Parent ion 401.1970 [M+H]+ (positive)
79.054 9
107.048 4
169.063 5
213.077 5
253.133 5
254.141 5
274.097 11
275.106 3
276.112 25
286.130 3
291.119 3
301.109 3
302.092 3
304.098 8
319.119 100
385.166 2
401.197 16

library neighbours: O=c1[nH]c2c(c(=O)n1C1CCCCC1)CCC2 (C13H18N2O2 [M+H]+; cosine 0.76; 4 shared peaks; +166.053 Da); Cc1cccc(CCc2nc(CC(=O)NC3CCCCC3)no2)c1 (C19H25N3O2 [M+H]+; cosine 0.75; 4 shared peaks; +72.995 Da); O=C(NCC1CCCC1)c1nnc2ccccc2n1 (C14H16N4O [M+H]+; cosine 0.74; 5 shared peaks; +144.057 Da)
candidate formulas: C24H24N4O2 (-0.5 ppm), C17H24N10S (-2.2 ppm), C14H30FN4O6P (+2.6 ppm); 48 CHNOPSFCl formulas within 5 ppm
formula: C24H24N4O2
smiles: Cc1ccc(-n2[nH]c3c(cnc4ccc(C(=O)NC5CCCCC5)cc43)c2=O)cc1
instrument: Orbitrap ID-X
collision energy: NCE 60
